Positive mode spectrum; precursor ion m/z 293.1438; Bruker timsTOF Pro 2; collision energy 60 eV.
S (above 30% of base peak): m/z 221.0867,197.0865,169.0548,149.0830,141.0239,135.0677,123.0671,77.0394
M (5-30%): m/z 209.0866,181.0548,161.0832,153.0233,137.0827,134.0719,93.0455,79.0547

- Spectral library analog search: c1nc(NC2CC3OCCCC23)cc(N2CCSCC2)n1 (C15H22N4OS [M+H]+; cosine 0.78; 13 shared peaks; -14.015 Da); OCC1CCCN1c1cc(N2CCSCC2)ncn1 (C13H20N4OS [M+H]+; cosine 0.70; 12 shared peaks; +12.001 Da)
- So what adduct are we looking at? [M+H]+
- What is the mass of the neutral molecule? 292.1358
- Formula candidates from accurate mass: C15H26Cl2O (+1.5 ppm), C14H20N4OS (+2.5 ppm), C13H25ClN2OS (-3.7 ppm), C9H20F4N4S (+7.0 ppm), C15H21N2O2P (+8.4 ppm); 24 CHNOPSFCl formulas within 10 ppm
- What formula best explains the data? C14H20N4OS
- Major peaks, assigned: 169.0548 C6H9N4S+; 123.0671 C5H7N4+; 77.0394 C6H5+
- Substructure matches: alcohol, thioether, piperidine, pyrrolidine, pyrimidine
- Structure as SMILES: OCC1C2CN(c3cc(N4CCSCC4)ncn3)CC12
